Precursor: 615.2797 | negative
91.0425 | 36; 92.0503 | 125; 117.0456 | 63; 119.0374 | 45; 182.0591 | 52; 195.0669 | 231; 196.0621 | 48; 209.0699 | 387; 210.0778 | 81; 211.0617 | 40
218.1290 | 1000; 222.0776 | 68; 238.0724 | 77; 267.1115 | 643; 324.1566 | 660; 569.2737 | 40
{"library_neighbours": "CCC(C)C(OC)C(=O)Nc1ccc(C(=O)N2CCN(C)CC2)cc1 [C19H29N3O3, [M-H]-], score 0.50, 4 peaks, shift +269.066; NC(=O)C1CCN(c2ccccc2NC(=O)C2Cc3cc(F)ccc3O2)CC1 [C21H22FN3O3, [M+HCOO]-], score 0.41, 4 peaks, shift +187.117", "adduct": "[M+HCOO]-", "neutral_mass": "570.2815", "candidate_formulas": "C29H34N10O3 (-0.1 ppm), C24H46N2O11S (-1.3 ppm), C25H47O12P (+1.7 ppm), C22H40F2N6O9 (-1.7 ppm), C21H45Cl2N10O2P (-4.7 ppm); 195 CHNOPSFCl formulas within 5 ppm", "formula": "C29H34N10O3", "precursor_ion": "C30H35N10O5-", "fragments": "569.2737 C29H33N10O3-; 267.1115 C12H11N8-; 218.1290 C12H16N3O-; 117.0456 C7H5N2-; 92.0503 C6H6N-; 91.0425 C6H5N-", "rdbe": "18", "smiles": "CCn1nnc2c(N3CCOCC3)nc(-c3ccc(NC(=O)Nc4ccc(C(=O)N5CCN(C)CC5)cc4)cc3)nc21", "instrument": "Orbitrap ID-X, MSn scans merged into one pseudo-MS2", "collision_energy": "merged NCE 15/20/40/60"}
